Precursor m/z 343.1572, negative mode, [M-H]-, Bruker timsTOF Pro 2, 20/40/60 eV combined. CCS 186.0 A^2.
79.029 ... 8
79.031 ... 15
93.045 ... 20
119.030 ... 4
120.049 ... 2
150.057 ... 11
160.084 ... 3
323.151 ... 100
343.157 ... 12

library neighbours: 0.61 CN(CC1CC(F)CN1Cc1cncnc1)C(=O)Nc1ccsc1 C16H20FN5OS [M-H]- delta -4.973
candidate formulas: C18H21FN4O2 (-1.1 ppm), C13H24F4N4S (-3.8 ppm), C15H24F4O4 (+9.9 ppm); 52 CHNOPSFCl formulas within 10 ppm
formula: C18H21FN4O2
precursor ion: C18H20FN4O2-
smiles: O=C(NCC1CC(F)CN1Cc1cncnc1)c1cccc(CO)c1
